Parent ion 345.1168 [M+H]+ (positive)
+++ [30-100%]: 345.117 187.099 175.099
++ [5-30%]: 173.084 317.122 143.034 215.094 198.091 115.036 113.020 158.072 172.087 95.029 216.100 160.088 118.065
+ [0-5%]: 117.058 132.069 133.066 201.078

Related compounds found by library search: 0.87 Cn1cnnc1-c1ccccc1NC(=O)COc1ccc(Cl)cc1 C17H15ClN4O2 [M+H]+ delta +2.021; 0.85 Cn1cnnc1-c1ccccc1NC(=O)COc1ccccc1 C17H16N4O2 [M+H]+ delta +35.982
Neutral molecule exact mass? 344.1085
Formula: C17H14F2N4O2
Molecular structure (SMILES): Cn1cnnc1-c1ccccc1NC(=O)COc1ccc(F)cc1F
MS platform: Bruker timsTOF Pro 2
Energy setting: stepped 20/40/60 eV
Collision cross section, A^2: 176.8
